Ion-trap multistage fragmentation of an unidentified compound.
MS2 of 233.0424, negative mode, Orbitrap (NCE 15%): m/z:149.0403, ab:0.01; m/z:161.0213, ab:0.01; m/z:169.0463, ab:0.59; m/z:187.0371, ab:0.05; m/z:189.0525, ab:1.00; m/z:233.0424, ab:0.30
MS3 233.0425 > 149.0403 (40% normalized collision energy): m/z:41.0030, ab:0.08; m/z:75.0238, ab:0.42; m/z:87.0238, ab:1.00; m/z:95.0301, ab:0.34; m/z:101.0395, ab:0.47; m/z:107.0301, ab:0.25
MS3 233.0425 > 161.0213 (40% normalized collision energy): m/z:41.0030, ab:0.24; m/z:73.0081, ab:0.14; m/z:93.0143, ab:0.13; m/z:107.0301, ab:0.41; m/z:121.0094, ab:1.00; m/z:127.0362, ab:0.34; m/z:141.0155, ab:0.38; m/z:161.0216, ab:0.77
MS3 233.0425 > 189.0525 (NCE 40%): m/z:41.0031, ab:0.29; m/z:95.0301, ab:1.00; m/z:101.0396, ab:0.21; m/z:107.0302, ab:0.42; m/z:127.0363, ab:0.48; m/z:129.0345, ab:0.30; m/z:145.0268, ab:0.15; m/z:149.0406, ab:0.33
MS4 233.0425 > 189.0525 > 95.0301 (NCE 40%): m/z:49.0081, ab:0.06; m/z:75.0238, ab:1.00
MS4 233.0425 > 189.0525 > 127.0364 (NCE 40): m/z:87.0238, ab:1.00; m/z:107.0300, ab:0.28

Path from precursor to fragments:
C10H8F3O3- -(CH2F2O2)-> C9H6FO-
C10H8F3O3- -(FH5O3)-> C10H3F2-
C10H8F3O3- -(CO2)-> C9H8F3O- -(C2H3FO)-> C7H5F2-
Q: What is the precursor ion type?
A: [M-H]-
Q: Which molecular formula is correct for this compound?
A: C10H9F3O3
Q: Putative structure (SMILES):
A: CC(O)(C(=O)O)c1cccc(C(F)(F)F)c1
Q: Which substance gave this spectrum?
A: 2-hydroxy-2-[3-(trifluoromethyl)phenyl]propanoic acid
